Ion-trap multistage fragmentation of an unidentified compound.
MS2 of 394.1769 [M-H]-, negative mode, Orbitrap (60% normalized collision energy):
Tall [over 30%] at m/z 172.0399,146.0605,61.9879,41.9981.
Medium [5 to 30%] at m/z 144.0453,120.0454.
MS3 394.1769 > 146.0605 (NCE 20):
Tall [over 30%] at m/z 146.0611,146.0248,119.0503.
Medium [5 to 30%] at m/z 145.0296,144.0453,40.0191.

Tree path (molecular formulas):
C22H24N3O4- -(C13H16N2O3)-> C9H8NO-
formula: C22H25N3O4
smiles: O=C(NC1CCN(C(=O)c2ccoc2)CC1)C1CCCN1C(=O)c1ccccc1
